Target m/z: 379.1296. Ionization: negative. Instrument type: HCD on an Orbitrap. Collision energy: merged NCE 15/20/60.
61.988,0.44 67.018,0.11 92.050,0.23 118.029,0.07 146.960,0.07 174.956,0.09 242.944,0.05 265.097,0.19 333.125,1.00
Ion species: [M+HCOO]-. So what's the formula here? C20H18N2O3. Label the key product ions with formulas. 333.125 C20H17N2O3-, 92.050 C6H6N-, 67.018 C4H3O-. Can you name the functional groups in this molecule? amide, benzene ring, furan. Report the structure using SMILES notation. c1(NC(=O)c2ccco2)ccc(C(=O)Nc2cc(C)cc(C)c2)cc1.
